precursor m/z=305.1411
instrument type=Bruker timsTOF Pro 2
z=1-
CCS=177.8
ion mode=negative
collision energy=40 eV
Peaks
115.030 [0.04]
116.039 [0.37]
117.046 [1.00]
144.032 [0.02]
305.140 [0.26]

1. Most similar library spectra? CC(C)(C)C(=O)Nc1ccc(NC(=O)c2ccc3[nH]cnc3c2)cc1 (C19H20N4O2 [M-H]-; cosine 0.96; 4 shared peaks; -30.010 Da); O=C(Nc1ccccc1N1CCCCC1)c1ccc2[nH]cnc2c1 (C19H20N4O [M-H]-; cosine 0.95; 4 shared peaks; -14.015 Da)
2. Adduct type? [M-H]-
3. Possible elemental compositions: C18H18N4O (+1.0 ppm), C17H23ClN2O (-4.9 ppm), C12H20F2N4O3 (-6.4 ppm); 28 CHNOPSFCl formulas within 10 ppm
4. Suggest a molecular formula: C18H18N4O
5. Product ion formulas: 117.046 C7H5N2-, 116.039 C7H4N2-, 115.030 C7H3N2-
6. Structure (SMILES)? O=C(Nc1ccccc1N1CCCC1)c1ccc2[nH]cnc2c1
